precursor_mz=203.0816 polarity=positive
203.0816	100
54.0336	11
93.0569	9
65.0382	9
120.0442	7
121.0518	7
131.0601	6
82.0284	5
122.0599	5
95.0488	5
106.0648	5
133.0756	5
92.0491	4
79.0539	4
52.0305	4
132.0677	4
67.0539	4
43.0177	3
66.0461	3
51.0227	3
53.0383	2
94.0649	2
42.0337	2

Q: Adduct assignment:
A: [M+H-H2O]+
Q: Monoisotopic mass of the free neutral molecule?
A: 220.0848
Q: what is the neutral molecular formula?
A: C11H12N2O3
Q: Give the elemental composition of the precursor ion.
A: C11H11N2O2+
Q: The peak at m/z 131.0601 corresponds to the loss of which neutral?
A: C3H4O2
Q: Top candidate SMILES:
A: Cc1cc(-n2c(C)cc(C(=O)O)c2C)no1
Q: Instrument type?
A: Orbitrap ID-X
Q: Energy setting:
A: stepped or merged NCE 20/45/60
